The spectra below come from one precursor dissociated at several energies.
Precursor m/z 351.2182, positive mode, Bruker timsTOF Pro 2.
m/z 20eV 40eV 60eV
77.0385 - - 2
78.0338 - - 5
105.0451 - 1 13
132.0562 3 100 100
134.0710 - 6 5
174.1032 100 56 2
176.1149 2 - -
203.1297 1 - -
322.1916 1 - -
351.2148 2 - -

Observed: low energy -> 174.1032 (C10H12N3+) base peak; high energy -> 132.0562 (C7H6N3+) base peak.
1. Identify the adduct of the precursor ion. [M+H]+
2. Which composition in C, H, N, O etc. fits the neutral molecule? C21H26N4O
3. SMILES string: C1(CNCc2cnc3c(cnn3C(C)C)c2)CCOC1c1ccccc1
